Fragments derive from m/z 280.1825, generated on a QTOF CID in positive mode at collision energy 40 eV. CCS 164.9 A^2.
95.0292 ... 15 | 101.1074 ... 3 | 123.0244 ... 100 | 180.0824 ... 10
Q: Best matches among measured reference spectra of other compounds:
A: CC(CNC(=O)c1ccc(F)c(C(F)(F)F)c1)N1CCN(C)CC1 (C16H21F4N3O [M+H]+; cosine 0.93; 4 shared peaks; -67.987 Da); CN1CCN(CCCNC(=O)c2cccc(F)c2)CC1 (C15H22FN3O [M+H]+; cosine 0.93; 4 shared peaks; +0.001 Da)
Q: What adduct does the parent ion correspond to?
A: [M+H]+
Q: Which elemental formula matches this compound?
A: C15H22FN3O
Q: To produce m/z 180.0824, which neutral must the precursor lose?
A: C5H12N2
Q: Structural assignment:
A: N(CC(C)N1CCN(C)CC1)C(=O)c1cccc(F)c1
